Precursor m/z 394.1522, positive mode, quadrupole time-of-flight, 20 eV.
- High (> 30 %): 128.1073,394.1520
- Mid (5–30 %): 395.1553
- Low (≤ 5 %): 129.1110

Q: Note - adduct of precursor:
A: [M+K]+
Q: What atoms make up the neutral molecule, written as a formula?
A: C20H25N3O3
Q: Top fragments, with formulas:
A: 128.1073 C7H14NO+
Q: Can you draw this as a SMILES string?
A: Cc1ccc(OCC(=O)NC2CCC(Oc3cnccn3)CC2)cc1C
Q: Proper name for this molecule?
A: 2-(3,4-dimethylphenoxy)-N-[4-(pyrazin-2-yloxy)cyclohexyl]acetamide
